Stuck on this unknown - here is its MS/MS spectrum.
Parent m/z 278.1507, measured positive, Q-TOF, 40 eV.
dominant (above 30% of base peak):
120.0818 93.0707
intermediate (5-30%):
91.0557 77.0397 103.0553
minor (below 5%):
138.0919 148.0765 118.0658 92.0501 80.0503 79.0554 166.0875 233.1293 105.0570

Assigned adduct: [M+H]+. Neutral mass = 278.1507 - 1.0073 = 277.1434 Da.
Of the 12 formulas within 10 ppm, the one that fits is C14H19N3O3 (+2.8 ppm, RDBE 7).
Working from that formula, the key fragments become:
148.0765 C9H10NO+, loss of C5H10N2O2
120.0818 C8H10N+, loss of C6H10N2O3
103.0553 C8H7+, loss of C6H13N3O3
91.0557 C7H7+, loss of C7H13N3O3
Fragment-to-structure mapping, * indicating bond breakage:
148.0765 *C(=O)c1cccc(C(C)C)n1
120.0818 *c1cccc(C(C)C)n1
Hence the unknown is C(N)(=O)C1(O)CCN(C(=O)c2cccc(C(C)C)n2)C1, corresponding to C14H19N3O3.
Note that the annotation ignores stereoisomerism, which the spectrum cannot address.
